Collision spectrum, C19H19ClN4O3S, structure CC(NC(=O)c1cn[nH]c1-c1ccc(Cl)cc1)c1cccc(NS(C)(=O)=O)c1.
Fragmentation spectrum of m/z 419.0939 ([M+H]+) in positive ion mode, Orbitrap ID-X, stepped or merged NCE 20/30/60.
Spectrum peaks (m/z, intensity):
198.0582 100
222.0429 93
205.0164 52
118.0649 51
119.0727 42
91.0539 26
120.0805 19
178.0054 7
179.0370 7
419.0933 7
117.0571 5
92.0618 4
341.1282 4
